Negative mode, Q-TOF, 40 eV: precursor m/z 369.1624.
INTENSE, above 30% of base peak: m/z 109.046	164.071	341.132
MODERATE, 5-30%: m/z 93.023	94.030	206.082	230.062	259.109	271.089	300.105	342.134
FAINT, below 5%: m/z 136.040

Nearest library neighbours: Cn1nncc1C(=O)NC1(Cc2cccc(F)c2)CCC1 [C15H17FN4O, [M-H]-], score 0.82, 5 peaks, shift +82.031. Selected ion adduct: [M-H]-. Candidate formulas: C21H23FN2O3 (+1.1 ppm), C21H26ClF3 (+5.8 ppm), C14H28FN2O6P (+7.5 ppm), C17H19FN8O (+8.4 ppm); 76 CHNOPSFCl formulas within 10 ppm. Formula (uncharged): C21H23FN2O3. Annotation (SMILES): O=C(NC1(Cc2cccc(F)c2)CCC1)c1ccnc(OC2CCOC2)c1. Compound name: N-{1-[(3-fluorophenyl)methyl]cyclobutyl}-2-(oxolan-3-yloxy)pyridine-4-carboxamide.
